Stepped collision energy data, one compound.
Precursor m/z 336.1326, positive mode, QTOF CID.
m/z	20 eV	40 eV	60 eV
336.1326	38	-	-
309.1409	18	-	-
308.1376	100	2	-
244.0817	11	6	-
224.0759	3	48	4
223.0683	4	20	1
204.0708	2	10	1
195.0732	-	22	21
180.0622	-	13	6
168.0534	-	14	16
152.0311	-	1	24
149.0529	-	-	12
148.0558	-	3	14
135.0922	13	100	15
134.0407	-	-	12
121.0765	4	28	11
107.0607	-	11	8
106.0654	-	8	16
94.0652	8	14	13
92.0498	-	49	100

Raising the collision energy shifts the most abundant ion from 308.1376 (C16H17F3N3+) to 92.0498 (C6H6N+).
1. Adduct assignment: [M+H]+
2. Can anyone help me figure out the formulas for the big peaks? 308.1376 C16H17F3N3+; 244.0817 C11H11F3N2O+; 224.0759 C11H10F2N2O+; 223.0683 C11H9F2N2O+; 195.0732 C10H9F2N2+; 180.0622 C10H8F2N+; 152.0311 C8H4F2N+; 135.0922 C8H11N2+
3. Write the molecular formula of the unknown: C17H16F3N3O
4. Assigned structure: O=C1NCCN(Cc2ccccn2)C1c1ccccc1C(F)(F)F
5. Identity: 4-[(pyridin-2-yl)methyl]-3-[2-(trifluoromethyl)phenyl]piperazin-2-one
